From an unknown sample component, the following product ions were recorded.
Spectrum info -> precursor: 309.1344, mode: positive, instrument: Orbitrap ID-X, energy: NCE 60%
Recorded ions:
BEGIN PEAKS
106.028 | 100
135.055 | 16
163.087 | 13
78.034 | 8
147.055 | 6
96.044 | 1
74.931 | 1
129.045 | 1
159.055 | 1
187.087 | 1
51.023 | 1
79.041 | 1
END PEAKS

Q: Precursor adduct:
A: [M+H]+
Q: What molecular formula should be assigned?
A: C17H16N4O2
Q: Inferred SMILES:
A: O=C(NCCCn1cnc2ccccc2c1=O)c1ccncc1
